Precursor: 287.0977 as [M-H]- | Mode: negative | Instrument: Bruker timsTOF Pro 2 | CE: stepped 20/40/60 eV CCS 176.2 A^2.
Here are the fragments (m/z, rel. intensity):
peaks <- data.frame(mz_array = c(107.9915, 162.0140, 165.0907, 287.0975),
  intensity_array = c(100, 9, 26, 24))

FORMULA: C14H16N4OS
SMILES: N#Cc1csc(CNc2nnc(C3CCCCC3)o2)c1
